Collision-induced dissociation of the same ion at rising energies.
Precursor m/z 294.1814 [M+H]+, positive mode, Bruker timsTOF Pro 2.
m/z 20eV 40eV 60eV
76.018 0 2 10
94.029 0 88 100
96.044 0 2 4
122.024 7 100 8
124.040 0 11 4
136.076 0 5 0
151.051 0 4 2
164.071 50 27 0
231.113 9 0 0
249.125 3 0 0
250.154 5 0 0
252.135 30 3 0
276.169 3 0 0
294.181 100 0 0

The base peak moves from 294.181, C15H24N3O3+, at the lowest energy to 94.029, C5H4NO+, at the highest.
Fragments: 252.135 C12H18N3O3+; 164.071 C9H10NO2+; 124.040 C6H6NO2+; 122.024 C6H4NO2+; 94.029 C5H4NO+; 76.018 C5H2N+
Formula: C15H23N3O3
Smiles: C1(O)CN(C(=O)c2cncc(OC(C)C)c2)CC1N(C)C
Name: (3S,4S)-4-(dimethylamino)-1-[5-(propan-2-yloxy)pyridine-3-carbonyl]pyrrolidin-3-ol
